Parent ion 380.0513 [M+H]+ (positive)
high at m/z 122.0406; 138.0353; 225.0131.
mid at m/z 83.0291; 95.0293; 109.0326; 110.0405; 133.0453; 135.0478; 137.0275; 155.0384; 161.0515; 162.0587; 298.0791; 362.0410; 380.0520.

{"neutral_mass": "379.0438", "formula": "C16H11F2N3O4S", "fragments": "225.0131 C9H6FN2O2S+, 138.0353 C7H5FNO+, 122.0406 C7H5FN+", "smiles": "O=C(O)c1cc(F)ccc1NS(=O)(=O)c1cnn(-c2ccccc2F)c1", "instrument": "Bruker timsTOF Pro 2", "collision_energy": "stepped 20/40/60 eV", "ccs": "180.4"}
